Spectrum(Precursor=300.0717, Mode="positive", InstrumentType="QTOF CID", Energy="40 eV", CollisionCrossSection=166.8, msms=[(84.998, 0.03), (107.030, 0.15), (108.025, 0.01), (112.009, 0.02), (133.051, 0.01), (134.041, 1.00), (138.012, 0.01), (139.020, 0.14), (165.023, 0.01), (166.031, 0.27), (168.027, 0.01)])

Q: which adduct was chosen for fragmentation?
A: [M+H]+
Q: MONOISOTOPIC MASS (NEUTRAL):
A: 299.0641
Q: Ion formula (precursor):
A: C14H11FN5S+
Q: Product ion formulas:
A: 166.031 C6H6N4S+, 134.041 C8H5FN+, 107.030 C7H4F+
Q: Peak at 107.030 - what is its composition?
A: C7H4F+
Q: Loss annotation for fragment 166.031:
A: C8H5FN
Q: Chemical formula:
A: C14H10FN5S
Q: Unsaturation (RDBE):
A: 12
Q: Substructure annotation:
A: nitrile; thioether; benzene ring; pyrazole; pyrimidine; aryl fluoride
Q: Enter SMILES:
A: Cn1ncc2c(SCc3cc(C#N)ccc3F)ncnc21
